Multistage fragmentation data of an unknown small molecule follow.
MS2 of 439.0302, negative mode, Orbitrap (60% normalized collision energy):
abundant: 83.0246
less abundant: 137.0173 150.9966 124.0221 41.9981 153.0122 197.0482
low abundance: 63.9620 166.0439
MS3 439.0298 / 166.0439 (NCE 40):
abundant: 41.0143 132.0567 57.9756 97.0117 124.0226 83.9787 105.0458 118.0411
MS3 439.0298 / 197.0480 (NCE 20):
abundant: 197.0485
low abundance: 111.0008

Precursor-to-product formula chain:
C17H16ClN4O4S2-, minus C8H6N2O3S2 gives C9H10ClN2O-
Which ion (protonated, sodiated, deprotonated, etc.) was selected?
[M-H]-
Neutral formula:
C17H17ClN4O4S2
Substance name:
N-[(2-CHLOROPHENYL)METHYL]-2-[2-METHYL-5-(5-METHYL-1,2,4-OXADIAZOL-3-YL)THIOPHENE-3-SULFONAMIDO]ACETAMIDE
Enter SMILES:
Cc1nc(-c2cc(S(=O)(=O)NCC(=O)NCc3ccccc3Cl)c(C)s2)no1
